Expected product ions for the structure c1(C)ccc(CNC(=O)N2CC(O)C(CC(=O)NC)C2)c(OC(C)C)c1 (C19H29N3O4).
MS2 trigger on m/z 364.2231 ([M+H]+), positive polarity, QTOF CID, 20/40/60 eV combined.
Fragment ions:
{"m_z": [77.0393, 91.0549, 93.0706, 105.0704, 110.0608, 121.0653, 159.1133, 163.1123, 185.0925], "I": [92, 83, 53, 27, 24, 1000, 64, 628, 129]}
CCS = 192.7
